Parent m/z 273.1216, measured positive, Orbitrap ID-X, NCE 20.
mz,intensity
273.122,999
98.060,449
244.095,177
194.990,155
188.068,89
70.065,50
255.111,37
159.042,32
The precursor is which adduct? [M+H]+. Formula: C13H15F3N2O. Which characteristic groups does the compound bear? amide, secondary amine, benzene ring, pyrrolidine, trifluoromethyl. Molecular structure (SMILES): N1CCC(C(=O)NCc2cccc(C(F)(F)F)c2)C1.
